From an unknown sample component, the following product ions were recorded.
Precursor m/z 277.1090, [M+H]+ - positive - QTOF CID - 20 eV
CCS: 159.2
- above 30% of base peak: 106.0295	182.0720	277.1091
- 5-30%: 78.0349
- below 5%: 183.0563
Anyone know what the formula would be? C16H12N4O
Connectivity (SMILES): O=C(c1cccnc1)N(c1ccccn1)c1ccccn1
